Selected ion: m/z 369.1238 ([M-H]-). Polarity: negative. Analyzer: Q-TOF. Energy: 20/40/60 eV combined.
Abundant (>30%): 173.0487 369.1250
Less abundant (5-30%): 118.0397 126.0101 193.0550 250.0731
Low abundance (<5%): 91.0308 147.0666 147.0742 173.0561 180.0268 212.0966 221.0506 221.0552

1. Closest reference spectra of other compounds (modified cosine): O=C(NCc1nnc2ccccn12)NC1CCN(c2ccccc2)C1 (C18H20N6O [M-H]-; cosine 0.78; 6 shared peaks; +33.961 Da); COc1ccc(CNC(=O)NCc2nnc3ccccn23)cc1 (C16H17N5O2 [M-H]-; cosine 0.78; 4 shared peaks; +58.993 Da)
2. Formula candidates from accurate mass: C18H19ClN6O (+0.5 ppm), C13H16F2N8O3 (-0.7 ppm), C16H24ClN4O2P (-4.0 ppm), C19H22N4S2 (+6.7 ppm); 109 CHNOPSFCl formulas within 10 ppm
3. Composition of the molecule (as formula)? C18H19ClN6O
4. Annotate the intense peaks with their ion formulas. 193.0550 C10H10ClN2-, 126.0101 C6H5ClN-, 118.0397 C6H4N3-
5. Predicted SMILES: O=C(NCc1nnc2ccccn12)NC1CCN(c2cccc(Cl)c2)C1
6. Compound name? 3-[1-(3-chlorophenyl)pyrrolidin-3-yl]-1-({[1,2,4]triazolo[4,3-a]pyridin-3-yl}methyl)urea
